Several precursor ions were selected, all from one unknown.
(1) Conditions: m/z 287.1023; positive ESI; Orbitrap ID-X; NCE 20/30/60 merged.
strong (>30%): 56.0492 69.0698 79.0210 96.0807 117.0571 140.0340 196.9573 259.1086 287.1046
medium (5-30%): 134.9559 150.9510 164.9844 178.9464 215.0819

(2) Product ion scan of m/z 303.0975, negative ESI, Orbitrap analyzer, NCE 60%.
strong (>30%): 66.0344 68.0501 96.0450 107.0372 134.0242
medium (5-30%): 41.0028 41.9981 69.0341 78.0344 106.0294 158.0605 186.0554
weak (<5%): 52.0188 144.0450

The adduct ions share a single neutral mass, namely 304.1056 from 287.1023 as [M+H-H2O]+; 304.1048 from 303.0975 as [M-H]-.
FORMULA: C15H16N2O5
FRAGMENTS: from the [M-H]- precursor, 134.0242 C7H4NO2-, 107.0372 C6H5NO-, 96.0450 C5H6NO-, 68.0501 C4H6N-, 66.0344 C4H4N-
SMILES: c1(NC(=O)CCc2ocnc2C(=O)O)ccc(OCC)cc1
